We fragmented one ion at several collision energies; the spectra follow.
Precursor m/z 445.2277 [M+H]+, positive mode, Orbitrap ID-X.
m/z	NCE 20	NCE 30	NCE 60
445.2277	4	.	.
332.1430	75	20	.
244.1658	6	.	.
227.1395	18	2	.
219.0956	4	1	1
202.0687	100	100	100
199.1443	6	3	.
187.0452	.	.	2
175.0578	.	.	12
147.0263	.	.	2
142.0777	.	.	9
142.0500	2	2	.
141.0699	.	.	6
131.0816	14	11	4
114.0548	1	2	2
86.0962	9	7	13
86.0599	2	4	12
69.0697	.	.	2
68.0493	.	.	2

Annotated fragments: 332.1430 C17H22N3O2S+, 227.1395 C11H19N2O3+, 202.0687 C12H12NS+, 131.0816 C5H11N2O2+, 86.0962 C5H12N+, 86.0599 C4H8NO+
Formula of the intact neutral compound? C23H32N4O3S
Name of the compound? E3 ligase Ligand 1A
Structure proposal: Cc1ncsc1-c1ccc(C(C)NC(=O)C2CC(O)CN2C(=O)C(N)C(C)(C)C)cc1
